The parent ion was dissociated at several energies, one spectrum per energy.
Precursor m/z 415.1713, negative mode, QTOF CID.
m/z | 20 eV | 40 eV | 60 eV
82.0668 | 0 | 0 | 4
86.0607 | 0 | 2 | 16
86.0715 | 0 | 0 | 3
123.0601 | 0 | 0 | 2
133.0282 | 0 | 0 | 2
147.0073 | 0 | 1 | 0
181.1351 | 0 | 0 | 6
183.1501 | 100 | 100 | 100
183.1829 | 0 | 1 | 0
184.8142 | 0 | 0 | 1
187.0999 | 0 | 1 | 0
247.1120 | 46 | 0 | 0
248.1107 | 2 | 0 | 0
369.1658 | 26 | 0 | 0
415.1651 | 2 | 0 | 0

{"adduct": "[M+HCOO]-", "fragments": "369.1658 C18H26FN2O3S-, 247.1120 C10H19N2O3S-, 183.1501 C10H19N2O-, 86.0607 C4H8NO-", "formula": "C18H27FN2O3S", "smiles": "O=C(NCC1CCCN(S(=O)(=O)Cc2ccc(C)cc2F)C1)C(C)C"}
